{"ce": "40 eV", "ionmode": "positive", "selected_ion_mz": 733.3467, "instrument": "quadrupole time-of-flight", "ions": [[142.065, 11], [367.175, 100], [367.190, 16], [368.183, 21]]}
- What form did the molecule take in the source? [2M+H]+
- Composition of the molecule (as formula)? C20H22N4O3
- What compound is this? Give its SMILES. Cc1cc(C(=O)N2CCOCC2c2noc(C(C)C)n2)c2ccccc2n1
